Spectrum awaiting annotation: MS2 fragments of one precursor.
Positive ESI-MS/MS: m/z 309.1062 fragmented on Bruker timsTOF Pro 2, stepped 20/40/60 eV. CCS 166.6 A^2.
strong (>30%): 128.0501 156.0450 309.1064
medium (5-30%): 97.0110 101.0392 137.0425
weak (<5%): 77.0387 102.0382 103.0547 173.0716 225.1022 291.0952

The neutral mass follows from [M+H]+ as 309.1062 - 1.0073 = 308.0989 Da.
formula_candidates=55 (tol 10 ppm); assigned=C18H16N2OS; error=+1.9 ppm; rdbe=12
The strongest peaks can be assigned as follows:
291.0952 C18H15N2S+, loss of water (H2O)
173.0716 C10H9N2O+, loss of C8H8S
156.0450 C10H6NO+, loss of C8H11NS
137.0425 C8H9S+, loss of C10H8N2O
128.0501 C9H6N+, loss of C9H11NOS
97.0110 C5H5S+, loss of C13H12N2O
77.0387 C6H5+, loss of C12H12N2OS; phenyl
Assign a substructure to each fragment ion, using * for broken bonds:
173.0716 *N(*)C(=O)c1cccc2cccnc12
156.0450 *C(=O)c1cccc2cccnc12
137.0425 *CCCC(*)c1cccs1
128.0501 *c1cccc2cccnc12
Structure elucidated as O=C(c1cccc2cccnc12)N1CCCC1c1cccs1; its formula is C18H16N2OS.
